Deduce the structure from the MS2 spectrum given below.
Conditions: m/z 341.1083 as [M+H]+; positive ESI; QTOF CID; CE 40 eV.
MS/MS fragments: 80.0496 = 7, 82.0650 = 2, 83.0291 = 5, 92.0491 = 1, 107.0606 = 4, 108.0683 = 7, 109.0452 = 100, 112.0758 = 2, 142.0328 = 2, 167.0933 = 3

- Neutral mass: 340.1005
- Which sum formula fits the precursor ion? C14H18FN4O3S+
- Give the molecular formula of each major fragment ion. 167.0933 C7H11N4O+; 109.0452 C7H6F+; 108.0683 C6H8N2+; 107.0606 C6H7N2+; 80.0496 C5H6N+
- Identify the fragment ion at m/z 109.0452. C7H6F+
- m/z 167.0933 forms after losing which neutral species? C7H7FO2S
- Which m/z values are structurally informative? 109.0452 = fluorobenzyl
- What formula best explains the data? C14H17FN4O3S
- Rings/DBs: 8
- List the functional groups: methoxy, sulfonamide, benzene ring, pyrrolidine, aryl fluoride
- Structure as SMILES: COC1CN(S(=O)(=O)Cc2ccccc2F)CC1c1c[nH]nn1
